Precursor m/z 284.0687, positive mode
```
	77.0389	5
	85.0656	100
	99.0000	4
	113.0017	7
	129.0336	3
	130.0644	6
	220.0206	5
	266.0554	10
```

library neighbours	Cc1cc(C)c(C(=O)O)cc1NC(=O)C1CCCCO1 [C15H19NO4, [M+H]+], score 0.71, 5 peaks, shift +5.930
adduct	[M+H]+
formula	C13H14ClNO4
diagnostic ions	77.0389 = phenyl
smiles	O=C(O)c1cc(NC(=O)C2CCCCO2)ccc1Cl
name	2-chloro-5-(oxane-2-amido)benzoic acid
instrument	Bruker timsTOF Pro 2
collision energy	20/40/60 eV combined
